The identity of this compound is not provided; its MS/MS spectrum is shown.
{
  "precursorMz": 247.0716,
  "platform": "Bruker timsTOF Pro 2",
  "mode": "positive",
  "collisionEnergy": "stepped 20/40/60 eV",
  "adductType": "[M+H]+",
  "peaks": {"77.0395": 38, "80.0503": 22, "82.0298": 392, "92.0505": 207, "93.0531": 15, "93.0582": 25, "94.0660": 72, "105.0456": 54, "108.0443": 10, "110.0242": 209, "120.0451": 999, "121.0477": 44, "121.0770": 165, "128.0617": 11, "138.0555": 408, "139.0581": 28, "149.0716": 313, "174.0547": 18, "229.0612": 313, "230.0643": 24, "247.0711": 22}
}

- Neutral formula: C12H10N2O4
- Structure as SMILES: O=C(Cc1ccon1)Nc1ccc(C(=O)O)cc1
- Compound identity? 4-[2-(1,2-oxazol-3-yl)acetamido]benzoic acid
